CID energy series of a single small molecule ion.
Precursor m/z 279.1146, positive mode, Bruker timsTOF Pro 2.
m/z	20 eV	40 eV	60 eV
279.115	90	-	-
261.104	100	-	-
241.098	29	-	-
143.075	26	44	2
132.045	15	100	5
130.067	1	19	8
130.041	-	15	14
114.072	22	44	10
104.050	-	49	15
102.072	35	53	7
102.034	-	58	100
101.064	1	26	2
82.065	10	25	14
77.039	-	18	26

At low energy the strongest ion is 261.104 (C14H14FN2O2+), but at high energy 102.034 (C7H4N+) outgrows it.
Adduct	[M+H]+
Formula	C14H15FN2O3
Smiles	N#Cc1ccccc1OCC(=O)N1CC(F)CC1CO
